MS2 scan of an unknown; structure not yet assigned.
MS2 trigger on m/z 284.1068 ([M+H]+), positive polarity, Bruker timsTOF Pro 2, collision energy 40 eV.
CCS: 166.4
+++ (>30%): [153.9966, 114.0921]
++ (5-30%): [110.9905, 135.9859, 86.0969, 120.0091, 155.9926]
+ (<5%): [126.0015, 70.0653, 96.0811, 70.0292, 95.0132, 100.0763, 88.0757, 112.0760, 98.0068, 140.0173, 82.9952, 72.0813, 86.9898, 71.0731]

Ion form [M+H]+; neutral M computed as 284.1068 - 1.0073 = 283.0995.
29 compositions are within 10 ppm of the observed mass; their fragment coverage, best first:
C12H17N3O3S +1.6 ppm, 92%
C8H16F2N5O2P -5.1 ppm, 32%
C7H18ClN7OS +4.7 ppm, 31%
C9H16ClF2N5O -5.7 ppm, 30%
C7H12F3N7O2 -3.3 ppm, 29%
Fragment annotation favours C12H17N3O3S, with a +1.6 ppm error and RDBE of 6.
Formulas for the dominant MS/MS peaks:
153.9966 C6H4NO2S+, loss of C6H14N2O
135.9859 C6H2NOS+, loss of C6H16N2O2
126.0015 C5H4NOS+, loss of C7H14N2O2
114.0921 C6H12NO+, loss of C6H6N2O2S
110.9905 C5H3OS+, loss of C7H15N3O2
86.0969 C5H12N+, loss of C7H6N2O3S
70.0653 C4H8N+, loss of C8H10N2O3S
Fragment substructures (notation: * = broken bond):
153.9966 *C(=O)c1cc(C(N)=O)cs1
135.9859 *CNC(=O)c1cc(*)cs1
126.0015 *c1cc(C(N)=O)cs1
114.0921 *CC1CN(C)CCO1
Note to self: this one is CN1CCOC(CNC(=O)c2cc(C(N)=O)cs2)C1, C12H17N3O3S.
